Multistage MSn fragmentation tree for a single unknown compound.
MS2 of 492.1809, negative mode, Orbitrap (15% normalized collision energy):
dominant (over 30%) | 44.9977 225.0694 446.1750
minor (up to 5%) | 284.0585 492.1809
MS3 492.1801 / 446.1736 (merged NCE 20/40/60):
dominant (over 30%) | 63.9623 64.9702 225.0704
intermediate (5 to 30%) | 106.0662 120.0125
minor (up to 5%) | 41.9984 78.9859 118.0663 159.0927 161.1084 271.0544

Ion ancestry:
C23H30N3O7S-, minus CH2O2 gives C22H28N3O5S-
{"adduct": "[M+HCOO]-", "formula": "C22H29N3O5S", "smiles": "COc1ccc(CC(=O)NCCS(=O)(=O)N2CCN(c3ccccc3)CC2)cc1OC"}
